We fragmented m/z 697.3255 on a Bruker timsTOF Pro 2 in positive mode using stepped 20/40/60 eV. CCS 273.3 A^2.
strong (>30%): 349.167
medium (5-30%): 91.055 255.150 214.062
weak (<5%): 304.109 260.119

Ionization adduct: [2M+H]+. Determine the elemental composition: C20H20N4O2. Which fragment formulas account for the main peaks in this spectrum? 349.167 C20H21N4O2+, 304.109 C18H14N3O2+, 214.062 C11H8N3O2+, 91.055 C7H7+. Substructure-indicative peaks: 91.055 = benzyl/tropylium. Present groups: amide; benzene ring; pyrazole. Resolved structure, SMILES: c1(NC(=O)c2cnn(Cc3ccccc3)c2)ccc(C(=O)N(C)C)cc1.
